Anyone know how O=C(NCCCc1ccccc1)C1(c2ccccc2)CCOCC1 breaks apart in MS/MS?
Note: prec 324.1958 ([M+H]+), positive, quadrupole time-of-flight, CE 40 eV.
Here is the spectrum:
strong (>30%): 91.054 131.086 105.070 143.086 117.070 161.097
medium (5-30%): 103.055 128.062 83.049 133.065 115.054
